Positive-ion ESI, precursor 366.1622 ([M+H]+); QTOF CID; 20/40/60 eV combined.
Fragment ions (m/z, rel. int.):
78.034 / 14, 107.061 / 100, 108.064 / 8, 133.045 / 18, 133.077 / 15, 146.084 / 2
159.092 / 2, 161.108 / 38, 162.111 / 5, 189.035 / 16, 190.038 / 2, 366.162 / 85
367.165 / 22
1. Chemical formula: C21H20FN3O2
2. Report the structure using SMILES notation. O=C(NC1CCN(c2ccccn2)CC1)c1ccc(-c2ccccc2F)o1
